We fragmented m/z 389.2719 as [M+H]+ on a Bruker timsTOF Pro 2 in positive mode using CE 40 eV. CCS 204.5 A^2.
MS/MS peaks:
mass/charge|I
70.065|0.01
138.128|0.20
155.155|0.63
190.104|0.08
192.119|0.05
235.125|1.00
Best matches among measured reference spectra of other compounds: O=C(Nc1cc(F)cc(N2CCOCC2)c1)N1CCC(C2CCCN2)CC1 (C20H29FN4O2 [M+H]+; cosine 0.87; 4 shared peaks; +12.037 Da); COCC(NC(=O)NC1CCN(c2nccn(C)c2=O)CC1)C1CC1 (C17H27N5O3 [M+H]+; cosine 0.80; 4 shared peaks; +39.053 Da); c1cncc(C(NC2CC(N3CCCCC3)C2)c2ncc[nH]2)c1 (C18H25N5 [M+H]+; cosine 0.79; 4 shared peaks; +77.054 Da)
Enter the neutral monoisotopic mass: 388.2638
Top-ranked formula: C22H33FN4O
Precursor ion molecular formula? C22H34FN4O+
Annotate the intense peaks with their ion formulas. 235.125 C13H16FN2O+, 192.119 C12H15FN+, 190.104 C12H13FN+, 155.155 C9H19N2+, 138.128 C9H16N+
Structural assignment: O=C(NCC1CNCCC1c1ccc(F)cc1)N1CCC2(CCNCC2)CC1
